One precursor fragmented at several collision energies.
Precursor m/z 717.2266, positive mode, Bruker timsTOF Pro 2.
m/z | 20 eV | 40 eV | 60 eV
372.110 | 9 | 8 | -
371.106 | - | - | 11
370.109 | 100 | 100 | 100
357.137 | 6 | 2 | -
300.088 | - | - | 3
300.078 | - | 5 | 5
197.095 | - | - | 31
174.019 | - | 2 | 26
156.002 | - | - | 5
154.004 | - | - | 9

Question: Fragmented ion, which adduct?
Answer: [2M+Na]+
Question: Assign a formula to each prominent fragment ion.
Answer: 370.109 C18H21NNaO4S+
Question: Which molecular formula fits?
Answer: C18H21NO4S
Question: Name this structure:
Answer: 2-(ethanesulfonyl)-N-[1-(4-phenoxyphenyl)ethyl]acetamide
Question: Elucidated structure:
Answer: CCS(=O)(=O)CC(=O)NC(C)c1ccc(Oc2ccccc2)cc1
